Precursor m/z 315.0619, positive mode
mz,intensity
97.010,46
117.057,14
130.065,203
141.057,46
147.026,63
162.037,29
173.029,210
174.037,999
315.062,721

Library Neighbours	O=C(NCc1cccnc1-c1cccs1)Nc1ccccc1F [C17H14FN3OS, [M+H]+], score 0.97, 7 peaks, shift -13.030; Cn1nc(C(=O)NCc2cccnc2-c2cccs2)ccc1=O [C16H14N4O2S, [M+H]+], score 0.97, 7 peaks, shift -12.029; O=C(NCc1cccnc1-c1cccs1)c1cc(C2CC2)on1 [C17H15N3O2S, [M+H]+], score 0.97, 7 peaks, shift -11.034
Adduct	[M+H]+
Neutral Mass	314.0548
Formula	C16H14N2OS2
Fragments	174.037 C10H8NS+; 173.029 C10H7NS+; 97.010 C5H5S+
Rdbe	11
Groups	amide; pyridine; thiophene
Smiles	O=C(Cc1cccs1)NCc1cccnc1-c1ccsc1
Instrument	Orbitrap ID-X
Collision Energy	merged NCE 20/30/45/60
